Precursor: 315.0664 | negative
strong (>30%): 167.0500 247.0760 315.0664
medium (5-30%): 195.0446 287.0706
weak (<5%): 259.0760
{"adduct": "[M-H]-", "neutral_mass": "316.0736", "formula": "C20H12O4", "fragments": "287.0706 C19H11O3-; 195.0446 C13H7O2-; 167.0500 C12H7O-", "rdbe": "15", "groups": "ester; benzene ring", "smiles": "O=C(Oc1ccccc1)c1cc2c(ccc3ccccc32)oc1=O", "name": "Phenyl 3-oxo-3H-benzo[f]chromene-2-carboxylate", "instrument": "Orbitrap ID-X", "collision_energy": "merged NCE 20/45/60"}
